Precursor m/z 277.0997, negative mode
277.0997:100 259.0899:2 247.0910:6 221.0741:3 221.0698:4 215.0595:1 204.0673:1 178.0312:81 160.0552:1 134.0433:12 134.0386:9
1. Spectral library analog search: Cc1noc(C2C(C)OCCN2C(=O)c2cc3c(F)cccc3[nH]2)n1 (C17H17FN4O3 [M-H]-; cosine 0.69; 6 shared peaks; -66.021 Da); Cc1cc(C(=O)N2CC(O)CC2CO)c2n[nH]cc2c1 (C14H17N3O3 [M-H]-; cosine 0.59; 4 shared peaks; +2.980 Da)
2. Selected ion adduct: [M-H]-
3. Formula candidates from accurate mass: C14H15FN2O3 (+1.1 ppm), C10H19F4O2P (+3.9 ppm), C12H20FO4P (-4.8 ppm), C8H17F3N2O5 (-7.1 ppm), C12H14F4N2O (+9.9 ppm); 30 CHNOPSFCl formulas within 10 ppm
4. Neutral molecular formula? C14H15FN2O3
5. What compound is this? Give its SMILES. O=C(c1cc2cc(F)ccc2[nH]1)N1CCOC(CO)C1
6. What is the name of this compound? [4-(5-fluoro-1H-indole-2-carbonyl)morpholin-2-yl]methanol
7. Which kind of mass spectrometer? Bruker timsTOF Pro 2
8. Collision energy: 20 eV
9. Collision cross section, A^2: 159.1
